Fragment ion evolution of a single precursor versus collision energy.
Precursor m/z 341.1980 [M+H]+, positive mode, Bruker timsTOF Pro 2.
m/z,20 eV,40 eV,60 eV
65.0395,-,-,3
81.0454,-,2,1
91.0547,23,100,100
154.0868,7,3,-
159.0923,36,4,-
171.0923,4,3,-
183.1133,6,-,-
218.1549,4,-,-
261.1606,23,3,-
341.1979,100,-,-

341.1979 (C19H25N4O2+) is most intense at low collision energy but is overtaken by 91.0547 (C7H7+) at high collision energy.
Label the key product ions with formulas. 159.0923 C10H11N2+, 91.0547 C7H7+
Formula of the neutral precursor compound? C19H24N4O2
Canonical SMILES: O=C(NCc1cnn(Cc2ccccc2)c1)N1CC2(CCOCC2)C1
